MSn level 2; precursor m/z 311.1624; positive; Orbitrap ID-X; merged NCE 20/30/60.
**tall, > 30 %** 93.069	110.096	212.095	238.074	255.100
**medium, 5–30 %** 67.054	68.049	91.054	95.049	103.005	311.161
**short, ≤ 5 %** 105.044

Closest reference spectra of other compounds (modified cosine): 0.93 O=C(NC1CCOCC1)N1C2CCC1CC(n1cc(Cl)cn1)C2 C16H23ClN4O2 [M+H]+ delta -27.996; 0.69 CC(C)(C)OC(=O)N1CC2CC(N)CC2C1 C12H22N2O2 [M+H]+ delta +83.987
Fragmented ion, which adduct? [M+H]+
Provide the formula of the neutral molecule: C15H23ClN4O
Peak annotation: 255.100 C11H16ClN4O+; 238.074 C11H13ClN3O+; 212.095 C10H15ClN3+; 110.096 C7H12N+; 93.069 C7H9+
Parent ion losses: C4H8 (butene) to 255.100
What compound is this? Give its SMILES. CC(C)(C)NC(=O)N1C2CCC1CC(n1cc(Cl)cn1)C2
